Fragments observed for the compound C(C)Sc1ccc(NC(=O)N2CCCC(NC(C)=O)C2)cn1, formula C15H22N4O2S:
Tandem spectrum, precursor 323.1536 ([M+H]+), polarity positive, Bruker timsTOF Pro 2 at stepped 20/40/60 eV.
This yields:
> 30 %: [119.0246 [C6H3N2O+]	143.1185 [C7H15N2O+]	153.0123 [C6H5N2OS+]	181.0436 [C8H9N2OS+]]
5–30 %: [84.0808 [C5H10N+]	91.0298 [C5H3N2+]	127.0874 [C6H11N2O+]	169.0977 [C8H13N2O2+]	183.0405	323.1543 [C15H23N4O2S+]]
≤ 5 %: [125.0170 [C5H5N2S+]	126.0917 [C7H12NO+]	152.0045 [C6H4N2OS+]	155.0094	155.0644 [C7H11N2S+]]
Collision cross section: 178.7
